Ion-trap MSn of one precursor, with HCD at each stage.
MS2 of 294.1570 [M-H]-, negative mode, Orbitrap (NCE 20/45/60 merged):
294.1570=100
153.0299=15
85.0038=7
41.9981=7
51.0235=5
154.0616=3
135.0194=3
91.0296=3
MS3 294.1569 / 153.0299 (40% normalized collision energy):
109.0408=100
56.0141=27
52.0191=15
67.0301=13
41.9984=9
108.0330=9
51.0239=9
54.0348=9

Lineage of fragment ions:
C13H20N5O3-, minus C7H15N3 gives C6H5N2O3-
formula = C13H21N5O3
smiles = N1(C(=O)c2n[nH]c(CCC)c2[N+](=O)[O-])CC(CN)CC1C
